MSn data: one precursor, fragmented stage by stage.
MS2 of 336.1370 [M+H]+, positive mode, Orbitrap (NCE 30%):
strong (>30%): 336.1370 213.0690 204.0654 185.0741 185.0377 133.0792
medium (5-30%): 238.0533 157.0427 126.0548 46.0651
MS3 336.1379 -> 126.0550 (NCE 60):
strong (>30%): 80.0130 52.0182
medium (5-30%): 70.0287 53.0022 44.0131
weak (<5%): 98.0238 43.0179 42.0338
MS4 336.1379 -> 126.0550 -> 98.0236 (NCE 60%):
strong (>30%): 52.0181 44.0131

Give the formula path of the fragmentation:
C16H22N3O3S+ -(C10H14N2OS)-> C6H8NO2+ -(C2H4)-> C4H4NO2+
formula: C16H21N3O3S
smiles: CCN=C1SC(C(=O)Nc2ccccc2OC)CC(=O)N1CC
name: 3-ethyl-2-(ethylimino)-N-(2-methoxyphenyl)-4-oxo-1,3-thiazinane-6-carboxamide
